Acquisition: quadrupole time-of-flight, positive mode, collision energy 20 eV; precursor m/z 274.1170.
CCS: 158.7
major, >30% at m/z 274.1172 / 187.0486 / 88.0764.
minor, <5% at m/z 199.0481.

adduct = [M+H]+
formula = C12H14F3N3O
precursor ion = C12H15F3N3O+
fragments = 187.0486 C8H6F3N2+, 88.0764 C4H10NO+
smiles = FC(F)(F)c1ccc2[nH]c(CN(C)CCO)nc2c1
